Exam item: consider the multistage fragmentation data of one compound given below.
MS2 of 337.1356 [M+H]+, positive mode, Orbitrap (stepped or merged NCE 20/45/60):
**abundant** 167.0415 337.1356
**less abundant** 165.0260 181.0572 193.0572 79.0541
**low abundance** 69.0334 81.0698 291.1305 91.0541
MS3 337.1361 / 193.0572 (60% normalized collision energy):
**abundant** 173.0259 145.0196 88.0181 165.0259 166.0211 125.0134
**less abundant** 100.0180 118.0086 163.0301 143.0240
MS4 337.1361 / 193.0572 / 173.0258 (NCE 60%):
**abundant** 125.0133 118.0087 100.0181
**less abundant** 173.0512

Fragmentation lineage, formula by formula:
C17H19F2N2O3+, minus C7H12O3 gives C10H7F2N2+
{"formula": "C17H18F2N2O3", "smiles": "N#Cc1cc(F)c(N2CCC(C3CCC(C(=O)O)O3)CC2)c(F)c1"}
